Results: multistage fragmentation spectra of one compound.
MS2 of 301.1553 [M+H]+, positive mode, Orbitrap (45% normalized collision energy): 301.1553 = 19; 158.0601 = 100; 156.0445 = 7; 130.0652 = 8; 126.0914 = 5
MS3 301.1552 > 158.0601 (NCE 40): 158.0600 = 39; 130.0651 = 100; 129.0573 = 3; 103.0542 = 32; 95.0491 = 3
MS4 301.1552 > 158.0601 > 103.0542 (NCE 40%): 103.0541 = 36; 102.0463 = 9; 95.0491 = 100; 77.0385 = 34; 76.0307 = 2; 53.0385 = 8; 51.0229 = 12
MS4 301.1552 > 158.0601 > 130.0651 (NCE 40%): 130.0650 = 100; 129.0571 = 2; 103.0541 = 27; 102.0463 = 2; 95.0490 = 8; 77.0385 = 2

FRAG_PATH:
C17H21N2O3+ -(C7H13NO2)-> C10H8NO+ -(C2HNO)-> C8H7+
C17H21N2O3+ -(C7H13NO2)-> C10H8NO+ -(CO)-> C9H8N+
Formula	C17H20N2O3
Smiles	COCC1(O)CCN(C(=O)c2cccc3cnccc23)CC1
